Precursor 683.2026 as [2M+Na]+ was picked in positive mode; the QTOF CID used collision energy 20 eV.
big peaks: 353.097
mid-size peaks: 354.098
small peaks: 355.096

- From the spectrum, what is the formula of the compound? C14H22N2O3S2
- Parent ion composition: C28H44N4NaO6S4+
